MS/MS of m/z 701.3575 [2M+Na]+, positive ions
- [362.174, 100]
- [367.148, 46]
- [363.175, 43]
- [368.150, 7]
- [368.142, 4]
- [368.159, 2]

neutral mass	339.1834
formula	C21H25NO3
precursor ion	C42H50N2NaO6+
smiles	COc1ccc(C(=O)NCC2(c3ccccc3C)CCOCC2)cc1
instrument	Bruker timsTOF Pro 2
collision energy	60 eV
ccs	269.4
